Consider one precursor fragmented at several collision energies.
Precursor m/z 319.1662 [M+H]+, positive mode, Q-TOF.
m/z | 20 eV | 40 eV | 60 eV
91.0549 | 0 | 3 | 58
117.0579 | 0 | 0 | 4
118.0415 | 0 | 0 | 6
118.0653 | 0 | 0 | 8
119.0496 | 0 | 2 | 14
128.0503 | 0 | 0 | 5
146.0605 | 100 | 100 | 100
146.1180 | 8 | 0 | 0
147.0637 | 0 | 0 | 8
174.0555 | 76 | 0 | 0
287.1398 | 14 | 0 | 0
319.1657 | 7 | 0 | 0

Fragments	287.1398 C16H19N2O3+; 174.0555 C10H8NO2+; 146.0605 C9H8NO+; 119.0496 C8H7O+; 91.0549 C7H7+
Formula	C17H22N2O4
Smiles	COCCC1COCCN1C(=O)CN1Cc2ccccc2C1=O
Name	2-{2-[3-(2-methoxyethyl)morpholin-4-yl]-2-oxoethyl}-2,3-dihydro-1H-isoindol-1-one
